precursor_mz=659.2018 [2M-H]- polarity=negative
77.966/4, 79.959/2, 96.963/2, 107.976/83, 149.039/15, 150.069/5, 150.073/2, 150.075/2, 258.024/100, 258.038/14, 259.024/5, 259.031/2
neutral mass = 330.1050
formula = C14H19FN2O4S
fragments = 149.039 C4H9N2O2S-; 77.966 NO2S-
smiles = O=C(O)C(CNS(=O)(=O)N1CCCC1)Cc1cccc(F)c1
instrument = Bruker timsTOF Pro 2
collision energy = 60 eV
ccs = 241.8
